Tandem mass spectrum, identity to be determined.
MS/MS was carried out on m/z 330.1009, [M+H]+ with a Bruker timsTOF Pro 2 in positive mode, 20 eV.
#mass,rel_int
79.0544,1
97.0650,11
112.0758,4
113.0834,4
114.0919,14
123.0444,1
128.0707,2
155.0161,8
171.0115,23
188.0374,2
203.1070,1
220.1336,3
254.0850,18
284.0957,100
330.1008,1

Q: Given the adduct [M+H]+, what is the neutral mass? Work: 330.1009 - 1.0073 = 329.0936 Da.
61 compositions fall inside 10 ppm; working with C14H19NO6S (+1.0 ppm; RDBE 6).
Fragment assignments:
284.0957 C13H18NO4S+, loss of formic acid (or H2O + CO) (CH2O2)
254.0850 C12H16NO3S+, loss of C2H4O3
171.0115 C7H7O3S+, loss of C7H13NO3
155.0161 C7H7O2S+, loss of C7H13NO4
114.0919 C6H12NO+, loss of C8H8O5S
112.0758 C6H10NO+, loss of C8H10O5S
97.0650 C6H9O+, loss of C8H11NO5S
Candidate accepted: O1CCC(C(NS(=O)(=O)c2ccccc2OC)C(=O)O)CC1, C14H19NO6S.
